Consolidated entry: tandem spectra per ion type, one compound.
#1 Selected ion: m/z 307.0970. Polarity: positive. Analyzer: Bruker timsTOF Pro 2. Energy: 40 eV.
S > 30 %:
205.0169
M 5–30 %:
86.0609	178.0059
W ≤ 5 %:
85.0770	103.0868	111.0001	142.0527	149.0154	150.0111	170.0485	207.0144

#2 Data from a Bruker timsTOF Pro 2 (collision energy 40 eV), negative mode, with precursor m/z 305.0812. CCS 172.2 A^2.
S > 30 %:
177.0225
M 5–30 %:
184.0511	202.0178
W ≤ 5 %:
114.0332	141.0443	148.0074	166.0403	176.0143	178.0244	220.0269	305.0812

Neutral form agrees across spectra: 306.0897 from 307.0970 as [M+H]+, 306.0885 from 305.0812 as [M-H]-.
Which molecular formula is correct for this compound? C14H15ClN4O2
Give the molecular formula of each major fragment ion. from the [M-H]- precursor, 202.0178 C10H5ClN3-; 184.0511 C10H6N3O-; 177.0225 C9H6ClN2-
What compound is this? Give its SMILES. n1[nH]cc(C(=O)NCCCC(N)=O)c1-c1cccc(Cl)c1
